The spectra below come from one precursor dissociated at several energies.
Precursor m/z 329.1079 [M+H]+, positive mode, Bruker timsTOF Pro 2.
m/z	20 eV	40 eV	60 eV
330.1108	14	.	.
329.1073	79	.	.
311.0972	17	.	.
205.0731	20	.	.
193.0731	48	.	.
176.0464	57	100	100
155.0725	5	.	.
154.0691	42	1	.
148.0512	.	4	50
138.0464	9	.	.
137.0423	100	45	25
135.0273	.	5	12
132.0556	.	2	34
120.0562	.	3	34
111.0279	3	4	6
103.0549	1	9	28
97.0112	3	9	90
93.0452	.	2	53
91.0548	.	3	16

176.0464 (C8H6N3O2+) becomes the base peak at high energy, while 137.0423 (C8H9S+) holds that role at low energy.
1. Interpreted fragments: 311.0972 C16H15N4OS+; 205.0731 C9H9N4O2+; 193.0731 C8H9N4O2+; 176.0464 C8H6N3O2+; 154.0691 C8H12NS+; 148.0512 C7H6N3O+; 137.0423 C8H9S+; 135.0273 C8H7S+
2. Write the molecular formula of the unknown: C16H16N4O2S
3. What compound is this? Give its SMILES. Cn1ncc2c(O)c(C(=O)N3CCCC3c3cccs3)cnc21
